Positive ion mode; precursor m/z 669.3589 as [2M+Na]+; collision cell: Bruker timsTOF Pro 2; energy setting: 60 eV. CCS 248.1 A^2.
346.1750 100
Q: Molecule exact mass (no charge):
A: 323.1845
Q: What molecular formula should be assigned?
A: C16H25N3O4
